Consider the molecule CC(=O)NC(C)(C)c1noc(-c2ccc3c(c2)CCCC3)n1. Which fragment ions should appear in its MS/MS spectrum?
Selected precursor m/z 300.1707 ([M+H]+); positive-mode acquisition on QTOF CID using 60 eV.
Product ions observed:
strong (>30%): 91.055 [C7H7+] 116.062 [C9H8+] 131.086 [C10H11+] 159.082
medium (5-30%): 103.055 [C8H7+] 115.055 [C9H7+] 128.062 129.070 [C10H9+]
weak (<5%): 127.055 158.097
